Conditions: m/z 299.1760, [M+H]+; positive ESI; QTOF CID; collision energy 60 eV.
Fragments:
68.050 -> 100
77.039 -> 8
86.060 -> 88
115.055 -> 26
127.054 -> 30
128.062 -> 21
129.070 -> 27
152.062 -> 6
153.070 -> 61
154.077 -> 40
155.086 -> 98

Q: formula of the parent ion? C18H23N2O2+. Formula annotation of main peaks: 155.086 C12H11+; 154.077 C12H10+; 153.070 C12H9+; 129.070 C10H9+; 128.062 C10H8+; 127.054 C10H7+; 86.060 C4H8NO+; 68.050 C4H6N+. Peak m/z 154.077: C12H10+. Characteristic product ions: 77.039 = phenyl. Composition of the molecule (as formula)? C18H22N2O2. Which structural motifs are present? amide, alcohol, secondary amine, benzene ring, pyrrolidine. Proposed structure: CN(CCc1cccc2ccccc12)C(=O)C1CC(O)CN1.
